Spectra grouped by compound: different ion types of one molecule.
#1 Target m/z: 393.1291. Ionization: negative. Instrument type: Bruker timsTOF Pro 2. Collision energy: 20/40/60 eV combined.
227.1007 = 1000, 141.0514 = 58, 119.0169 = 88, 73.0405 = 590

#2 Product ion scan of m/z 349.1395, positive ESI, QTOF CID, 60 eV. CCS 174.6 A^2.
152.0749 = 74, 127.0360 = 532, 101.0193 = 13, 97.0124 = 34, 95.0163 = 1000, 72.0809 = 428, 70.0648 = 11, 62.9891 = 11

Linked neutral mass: 348.1309 from 393.1291 as [M+HCOO]-, 348.1322 from 349.1395 as [M+H]+
Q: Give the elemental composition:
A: C15H22F2N2O3S
Q: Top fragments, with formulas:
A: from the [M+H]+ precursor, 152.0749 C5H14NO2S+; 127.0360 C7H5F2+; 95.0163 C2H7O2S+; 72.0809 C4H10N+
Q: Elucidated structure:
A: CC(CNC(=O)N(C)C(C)CS(C)(=O)=O)c1ccc(F)c(F)c1
